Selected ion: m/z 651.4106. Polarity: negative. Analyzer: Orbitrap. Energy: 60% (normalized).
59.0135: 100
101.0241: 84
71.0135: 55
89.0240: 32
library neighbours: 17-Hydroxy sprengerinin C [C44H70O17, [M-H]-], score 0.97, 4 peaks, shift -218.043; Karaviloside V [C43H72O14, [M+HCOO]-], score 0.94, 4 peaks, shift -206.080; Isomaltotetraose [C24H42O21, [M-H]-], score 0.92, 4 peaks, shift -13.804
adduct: [M-H]-
formula: C36H60O10
diagnostic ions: 59.0135 = acetate or sugar cross-ring ion
name: Fumihopaside A
smiles: CC(O)(C(=O)O)C1CCC2(C)C1CCC1(C)C2CCC2C3(C)CCC(O)C(C)(COC4OC(CO)C(O)C(O)C4O)C3CCC21C
reported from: Aspergillus fumigatus
